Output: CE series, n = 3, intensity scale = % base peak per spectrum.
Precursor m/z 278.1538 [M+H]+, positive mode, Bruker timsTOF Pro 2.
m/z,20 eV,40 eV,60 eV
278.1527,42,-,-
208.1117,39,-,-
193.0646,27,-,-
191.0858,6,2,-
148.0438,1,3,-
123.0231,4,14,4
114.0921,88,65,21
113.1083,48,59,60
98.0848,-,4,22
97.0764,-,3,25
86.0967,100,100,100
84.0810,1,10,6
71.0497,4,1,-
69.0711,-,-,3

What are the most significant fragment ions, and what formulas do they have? 208.1117 C7H18N3O2S+, 193.0646 C6H13N2O3S+, 114.0921 C6H12NO+, 113.1083 C6H13N2+, 98.0848 C5H10N2+, 97.0764 C5H9N2+, 86.0967 C5H12N+. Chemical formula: C11H23N3O3S. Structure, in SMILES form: CC(C)C(=O)NCCNS(=O)(=O)N1CCCCC1.
